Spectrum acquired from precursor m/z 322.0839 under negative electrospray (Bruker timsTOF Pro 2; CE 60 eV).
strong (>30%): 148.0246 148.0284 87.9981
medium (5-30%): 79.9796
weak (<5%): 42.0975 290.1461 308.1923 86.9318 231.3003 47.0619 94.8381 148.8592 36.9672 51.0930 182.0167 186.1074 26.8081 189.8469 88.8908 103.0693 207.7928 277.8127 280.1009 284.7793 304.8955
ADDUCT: [M-H]-
NEUTRAL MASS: 323.0915
FORMULA: C12H16F3N3O2S
SMILES: O=S(=O)(NCC1CCc2nc(C(F)(F)F)cn2C1)C1CC1
NAME: N-{[2-(trifluoromethyl)-5H,6H,7H,8H-imidazo[1,2-a]pyridin-6-yl]methyl}cyclopropanesulfonamide
